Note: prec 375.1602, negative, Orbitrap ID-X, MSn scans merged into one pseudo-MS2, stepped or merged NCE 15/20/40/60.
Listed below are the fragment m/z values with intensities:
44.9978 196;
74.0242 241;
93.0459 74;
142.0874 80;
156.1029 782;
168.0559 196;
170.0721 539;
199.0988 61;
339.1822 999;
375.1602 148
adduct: [M+Cl]-
formula: C19H24N4O2
neutral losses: ClH (hydrogen chloride) to 339.1822
smiles: O=C(COC1CCCCC1)N1CCc2[nH]cnc2C1c1cccnc1
